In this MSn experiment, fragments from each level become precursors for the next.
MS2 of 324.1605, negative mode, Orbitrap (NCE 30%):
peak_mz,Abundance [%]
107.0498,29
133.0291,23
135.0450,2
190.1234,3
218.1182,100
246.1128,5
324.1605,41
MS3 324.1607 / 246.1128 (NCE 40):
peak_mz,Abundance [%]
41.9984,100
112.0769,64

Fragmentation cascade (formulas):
C20H22NO3-, minus C6H6 gives C14H16NO3-
Adduct	[M-H]-
Formula	C20H23NO3
Smiles	O=C(Cc1ccc(O)cc1)N1CCCC1CC(O)c1ccccc1
